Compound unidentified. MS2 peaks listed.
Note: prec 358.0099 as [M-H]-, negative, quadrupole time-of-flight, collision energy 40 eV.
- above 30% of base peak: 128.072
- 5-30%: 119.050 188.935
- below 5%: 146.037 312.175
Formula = C14H15BrFNO4
Smiles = O=C(O)C1CCN(C(=O)COc2ccc(Br)cc2F)CC1
Name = 1-[2-(4-bromo-2-fluorophenoxy)acetyl]piperidine-4-carboxylic acid
